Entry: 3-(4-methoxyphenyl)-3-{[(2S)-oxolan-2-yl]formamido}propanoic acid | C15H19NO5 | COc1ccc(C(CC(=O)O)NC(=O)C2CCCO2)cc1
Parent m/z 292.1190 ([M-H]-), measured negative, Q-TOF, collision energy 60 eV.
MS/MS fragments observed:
strong (>30%): 84.0462 114.0558
medium (5-30%): 72.0102 96.0453 118.0314
weak (<5%): 119.0494 218.0813
Ion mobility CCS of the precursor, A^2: 174.2
